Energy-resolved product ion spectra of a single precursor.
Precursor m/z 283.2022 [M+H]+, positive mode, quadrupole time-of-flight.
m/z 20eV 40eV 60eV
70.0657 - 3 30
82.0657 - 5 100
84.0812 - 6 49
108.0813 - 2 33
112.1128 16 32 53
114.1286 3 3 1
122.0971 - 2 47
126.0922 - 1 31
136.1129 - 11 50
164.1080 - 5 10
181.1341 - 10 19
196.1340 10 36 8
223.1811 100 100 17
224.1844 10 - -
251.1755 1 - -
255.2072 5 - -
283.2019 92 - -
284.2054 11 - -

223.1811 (C13H23N2O+) is most intense at low collision energy but is overtaken by 82.0657 (C5H8N+) at high collision energy.
FRAGMENTS: 223.1811 C13H23N2O+; 196.1340 C11H18NO2+; 181.1341 C10H17N2O+; 136.1129 C9H14N+; 126.0922 C7H12NO+; 122.0971 C8H12N+; 112.1128 C7H14N+; 108.0813 C7H10N+
FORMULA: C15H26N2O3
SMILES: O(C)C(=O)C1(C)CCCN1C1CCCN(C(C)C)C1=O
